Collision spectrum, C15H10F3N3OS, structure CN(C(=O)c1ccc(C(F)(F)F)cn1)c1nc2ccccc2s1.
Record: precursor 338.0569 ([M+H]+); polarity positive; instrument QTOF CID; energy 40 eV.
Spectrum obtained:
MZ,Abund
146.0220,1.00
187.0482,0.20
160.0374,0.06
174.0166,0.06
126.0158,0.03
164.0331,0.03
CCS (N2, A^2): 169.8
